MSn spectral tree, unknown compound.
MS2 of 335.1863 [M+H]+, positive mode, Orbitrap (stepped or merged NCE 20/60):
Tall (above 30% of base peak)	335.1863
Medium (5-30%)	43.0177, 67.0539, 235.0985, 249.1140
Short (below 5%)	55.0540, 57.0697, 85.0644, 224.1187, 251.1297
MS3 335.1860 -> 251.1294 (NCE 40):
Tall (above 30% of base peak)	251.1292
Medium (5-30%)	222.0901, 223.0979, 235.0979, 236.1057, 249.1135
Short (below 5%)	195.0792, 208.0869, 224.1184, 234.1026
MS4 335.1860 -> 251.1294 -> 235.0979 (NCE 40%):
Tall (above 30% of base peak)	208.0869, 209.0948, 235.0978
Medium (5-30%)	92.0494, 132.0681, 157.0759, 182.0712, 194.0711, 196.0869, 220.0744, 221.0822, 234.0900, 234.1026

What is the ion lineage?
C20H23N4O+ -(C5H8O)-> C15H15N4+ -(CH4)-> C14H11N4+
What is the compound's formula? C20H22N4O. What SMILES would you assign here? CCc1c(C)c(C#N)c2nc3ccccc3n2c1NCC1CCCO1.
